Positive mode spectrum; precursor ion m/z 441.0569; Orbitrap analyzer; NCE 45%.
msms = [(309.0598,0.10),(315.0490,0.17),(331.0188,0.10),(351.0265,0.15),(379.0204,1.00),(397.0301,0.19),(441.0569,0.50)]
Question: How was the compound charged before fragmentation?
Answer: [M+H]+
Question: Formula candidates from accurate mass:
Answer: C18H12ClF3N4O4 (-0.7 ppm), C14H16ClF6N2O3P (+1.1 ppm), C15H12F4N2O9 (+3.9 ppm), C19H15F3N2O3S2 (+4.6 ppm); 189 CHNOPSFCl formulas within 5 ppm
Question: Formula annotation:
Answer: C18H12ClF3N4O4
Question: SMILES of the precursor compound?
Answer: Nc1nc(-n2cc(C(=O)O)c(=O)c3cc(F)c(N4CC(O)C4)c(Cl)c32)c(F)cc1F
Question: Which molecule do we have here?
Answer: Delafloxacin
